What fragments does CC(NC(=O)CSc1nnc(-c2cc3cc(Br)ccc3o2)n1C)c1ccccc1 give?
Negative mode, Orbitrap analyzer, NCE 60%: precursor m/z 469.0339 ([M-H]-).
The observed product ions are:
55.0295:79 57.9750:71 78.9180:84 264.9177:18 275.9753:100 307.9475:92
